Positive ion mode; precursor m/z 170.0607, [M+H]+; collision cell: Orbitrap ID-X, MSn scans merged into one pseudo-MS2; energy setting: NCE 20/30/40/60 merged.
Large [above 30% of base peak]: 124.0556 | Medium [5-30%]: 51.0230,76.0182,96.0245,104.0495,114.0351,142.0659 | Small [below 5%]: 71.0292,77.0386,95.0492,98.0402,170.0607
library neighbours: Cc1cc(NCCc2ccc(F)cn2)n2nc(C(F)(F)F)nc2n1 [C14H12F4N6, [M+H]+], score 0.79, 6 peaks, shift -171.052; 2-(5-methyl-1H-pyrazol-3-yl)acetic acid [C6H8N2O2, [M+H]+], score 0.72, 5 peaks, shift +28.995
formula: C8H8FNO2
fragments: 142.0659 C7H9FNO+; 124.0556 C7H7FN+; 104.0495 C7H6N+; 98.0402 C5H5FN+; 96.0245 C5H3FN+; 76.0182 C5H2N+
neutral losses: CO (carbon monoxide) to 142.0659; CH2O2 (formic acid (or H2O + CO)) to 124.0556
smiles: CC(C(=O)O)c1ncccc1F
